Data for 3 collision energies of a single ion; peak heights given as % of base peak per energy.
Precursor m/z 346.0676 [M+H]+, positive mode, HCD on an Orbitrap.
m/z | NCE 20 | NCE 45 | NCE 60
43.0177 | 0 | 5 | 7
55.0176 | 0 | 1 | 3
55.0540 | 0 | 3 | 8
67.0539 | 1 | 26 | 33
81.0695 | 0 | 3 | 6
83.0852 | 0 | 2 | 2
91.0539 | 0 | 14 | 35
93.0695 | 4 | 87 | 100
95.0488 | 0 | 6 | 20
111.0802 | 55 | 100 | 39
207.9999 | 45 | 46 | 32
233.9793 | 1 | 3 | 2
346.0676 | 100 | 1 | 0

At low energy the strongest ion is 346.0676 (C16H16N3O2S2+), but at high energy 93.0695 (C7H9+) outgrows it.
FRAGMENTS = 207.9999 C8H6N3S2+; 111.0802 C7H11O+; 95.0488 C6H7O+; 93.0695 C7H9+; 91.0539 C7H7+; 67.0539 C5H7+
FORMULA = C16H15N3O2S2
SMILES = O=C(Nc1nc2ccc3scnc3c2s1)C1OCC2CCCC21
